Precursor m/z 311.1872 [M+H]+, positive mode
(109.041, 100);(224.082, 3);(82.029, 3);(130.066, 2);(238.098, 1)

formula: C18H22N4O
smiles: Cn1cc(C(=O)N2CCc3c(CN4CCCC4)cccc32)cn1
instrument: Bruker timsTOF Pro 2
collision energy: 60 eV
ccs: 183.1
